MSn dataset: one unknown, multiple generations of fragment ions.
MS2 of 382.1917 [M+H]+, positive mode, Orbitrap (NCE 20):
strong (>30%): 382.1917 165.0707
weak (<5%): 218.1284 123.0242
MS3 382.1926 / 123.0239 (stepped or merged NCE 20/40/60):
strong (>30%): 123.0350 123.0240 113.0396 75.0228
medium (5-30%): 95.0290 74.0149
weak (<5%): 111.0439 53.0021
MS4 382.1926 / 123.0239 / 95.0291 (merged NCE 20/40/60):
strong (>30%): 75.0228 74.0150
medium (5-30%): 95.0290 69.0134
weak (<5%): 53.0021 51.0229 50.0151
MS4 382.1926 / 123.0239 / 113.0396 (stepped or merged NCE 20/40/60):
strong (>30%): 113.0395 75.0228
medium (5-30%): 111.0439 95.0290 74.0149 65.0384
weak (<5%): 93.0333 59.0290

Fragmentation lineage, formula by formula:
C22H25FN3O2+, minus C15H21N3O gives C7H4FO+, minus CO gives C6H4F+
Q: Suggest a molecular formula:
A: C22H24FN3O2
Q: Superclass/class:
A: Organic oxygen compounds > Organooxygen compounds > Carbonyl compounds
Q: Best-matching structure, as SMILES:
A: c1(=O)[nH]c2ccccc2n1C1CCN(CCCC(=O)c2ccc(F)cc2)CC1
Q: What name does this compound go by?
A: Benperidol
